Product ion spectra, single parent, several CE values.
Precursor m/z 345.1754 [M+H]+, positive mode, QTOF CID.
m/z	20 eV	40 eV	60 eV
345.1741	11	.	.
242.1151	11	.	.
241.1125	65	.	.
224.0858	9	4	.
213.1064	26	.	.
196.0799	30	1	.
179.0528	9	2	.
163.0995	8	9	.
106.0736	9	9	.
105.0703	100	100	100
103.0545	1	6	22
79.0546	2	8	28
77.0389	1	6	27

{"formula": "C18H24N4OS", "smiles": "Cc1nnsc1C(=O)NCC1(NC(C)c2ccccc2)CCCC1"}
